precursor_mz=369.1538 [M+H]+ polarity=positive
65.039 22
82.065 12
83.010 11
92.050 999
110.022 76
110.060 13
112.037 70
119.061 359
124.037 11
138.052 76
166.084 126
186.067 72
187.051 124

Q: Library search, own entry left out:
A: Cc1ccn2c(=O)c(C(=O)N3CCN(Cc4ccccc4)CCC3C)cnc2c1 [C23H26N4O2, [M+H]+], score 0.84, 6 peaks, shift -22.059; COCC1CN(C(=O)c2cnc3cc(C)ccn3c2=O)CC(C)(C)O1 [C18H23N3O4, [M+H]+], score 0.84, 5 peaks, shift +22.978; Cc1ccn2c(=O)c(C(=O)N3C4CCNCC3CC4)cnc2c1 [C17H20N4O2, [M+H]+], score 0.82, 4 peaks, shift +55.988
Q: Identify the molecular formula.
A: C17H19F3N4O2
Q: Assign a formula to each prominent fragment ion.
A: 166.084 C7H11F3N+; 119.061 C7H7N2+; 92.050 C6H6N+
Q: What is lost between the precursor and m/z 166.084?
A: C10H9N3O2
Q: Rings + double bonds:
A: 9
Q: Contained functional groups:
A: amide; tertiary amine; pyridine; piperidine; pyrimidine; trifluoromethyl
Q: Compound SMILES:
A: C1CC(NC(=O)c2cnc3ccc(C)cn3c2=O)CN(CC(F)(F)F)C1
Q: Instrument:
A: Bruker timsTOF Pro 2
Q: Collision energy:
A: 60 eV
Q: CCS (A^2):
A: 183.2
